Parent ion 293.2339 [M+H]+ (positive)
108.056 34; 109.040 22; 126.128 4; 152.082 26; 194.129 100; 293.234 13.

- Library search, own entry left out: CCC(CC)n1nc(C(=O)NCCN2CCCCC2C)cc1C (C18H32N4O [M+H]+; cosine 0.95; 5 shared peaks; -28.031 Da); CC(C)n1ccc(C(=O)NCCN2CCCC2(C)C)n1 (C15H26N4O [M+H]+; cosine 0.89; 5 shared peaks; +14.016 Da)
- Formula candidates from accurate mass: C16H28N4O (+1.1 ppm), C13H29FN4O2 (-2.8 ppm), C15H32O5 (+5.6 ppm), C9H25FN10 (+6.3 ppm); 6 CHNOPSFCl formulas within 10 ppm
- MolecularFormula: C16H28N4O
- Determine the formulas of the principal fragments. 194.129 C10H16N3O+, 152.082 C7H10N3O+, 108.056 C5H6N3+
- Putative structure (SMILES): CCCN(CCN1CCCCCC1)C(=O)c1n[nH]cc1C
- Identified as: N-[2-(azepan-1-yl)ethyl]-4-methyl-N-propyl-1H-pyrazole-3-carboxamide
- Which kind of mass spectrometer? Bruker timsTOF Pro 2
- CE: 20/40/60 eV combined
- Collision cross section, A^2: 172.3
